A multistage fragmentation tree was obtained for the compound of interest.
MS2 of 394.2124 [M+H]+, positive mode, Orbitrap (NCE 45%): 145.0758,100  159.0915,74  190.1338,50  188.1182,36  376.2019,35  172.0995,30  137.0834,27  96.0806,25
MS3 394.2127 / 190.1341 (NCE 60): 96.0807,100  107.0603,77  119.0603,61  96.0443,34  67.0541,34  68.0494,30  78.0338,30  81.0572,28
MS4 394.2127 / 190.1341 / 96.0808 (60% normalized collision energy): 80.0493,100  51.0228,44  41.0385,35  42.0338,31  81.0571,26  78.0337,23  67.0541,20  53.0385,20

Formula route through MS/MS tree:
C23H28N3O3+, minus C12H12O3 gives C11H16N3+, minus C5H6N2 gives C6H10N+
1. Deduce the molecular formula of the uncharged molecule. C23H27N3O3
2. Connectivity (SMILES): CC1(C)Cc2cccc(OCC(=O)N3CCC4CN(c5ccccn5)CC43)c2O1
